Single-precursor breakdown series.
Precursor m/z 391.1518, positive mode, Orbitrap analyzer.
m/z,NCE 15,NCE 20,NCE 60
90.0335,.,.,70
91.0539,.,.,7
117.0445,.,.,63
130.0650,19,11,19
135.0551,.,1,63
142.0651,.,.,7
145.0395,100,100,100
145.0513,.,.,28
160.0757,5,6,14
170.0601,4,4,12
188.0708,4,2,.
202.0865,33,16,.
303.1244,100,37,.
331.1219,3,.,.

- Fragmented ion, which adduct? [M+H]+
- MolecularFormula: C20H18N6O3
- What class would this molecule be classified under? Benzene and substituted derivatives / Benzoic acids and derivatives
- Enter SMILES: COC(=O)C(Cc1c[nH]c2ccccc12)NC(=O)c1cccc(-n2cnnn2)c1
